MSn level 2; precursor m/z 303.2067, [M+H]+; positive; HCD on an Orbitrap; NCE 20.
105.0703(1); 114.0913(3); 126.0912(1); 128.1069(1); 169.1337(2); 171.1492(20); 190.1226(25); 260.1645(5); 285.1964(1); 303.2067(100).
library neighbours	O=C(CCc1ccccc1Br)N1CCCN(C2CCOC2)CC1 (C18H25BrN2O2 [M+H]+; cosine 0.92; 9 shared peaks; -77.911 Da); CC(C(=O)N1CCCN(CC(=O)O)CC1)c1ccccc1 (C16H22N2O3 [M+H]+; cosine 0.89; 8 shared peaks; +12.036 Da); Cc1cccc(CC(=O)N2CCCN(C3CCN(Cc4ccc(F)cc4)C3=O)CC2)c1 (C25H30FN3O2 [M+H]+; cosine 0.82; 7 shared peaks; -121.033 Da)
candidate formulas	C18H26N2O2 (0.0 ppm), C8H24F2N8O2 (+1.3 ppm), C11H26N8S (-2.3 ppm), C15H27FN2O3 (-3.8 ppm); 6 CHNOPSFCl formulas within 5 ppm
formula	C18H26N2O2
precursor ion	C18H27N2O2+
smiles	N1(C2CCOC2)CCCN(C(=O)Cc2cccc(C)c2)CC1
